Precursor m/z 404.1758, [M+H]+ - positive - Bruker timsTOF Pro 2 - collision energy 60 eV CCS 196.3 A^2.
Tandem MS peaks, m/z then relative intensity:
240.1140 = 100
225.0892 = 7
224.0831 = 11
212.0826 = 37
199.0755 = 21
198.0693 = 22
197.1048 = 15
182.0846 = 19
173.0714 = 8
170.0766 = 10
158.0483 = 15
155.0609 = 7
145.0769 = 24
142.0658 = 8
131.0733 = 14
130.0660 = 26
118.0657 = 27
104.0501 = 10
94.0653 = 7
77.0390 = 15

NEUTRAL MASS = 403.1678
FRAGMENTS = 240.1140 C14H14N3O+, 224.0831 C13H10N3O+, 212.0826 C12H10N3O+, 104.0501 C7H6N+, 77.0390 C6H5+
DIAGNOSTIC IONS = 77.0390 = phenyl
FORMULA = C19H25N5O3S
NAME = N-(3-cyclopropyl-4-methyl-1-phenyl-1H-pyrazol-5-yl)-4-sulfamoylpiperidine-1-carboxamide
SMILES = Cc1c(C2CC2)nn(-c2ccccc2)c1NC(=O)N1CCC(S(N)(=O)=O)CC1
